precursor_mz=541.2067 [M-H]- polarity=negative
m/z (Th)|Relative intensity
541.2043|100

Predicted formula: C28H29F3N4O4. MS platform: Orbitrap ID-X. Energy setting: NCE 20.
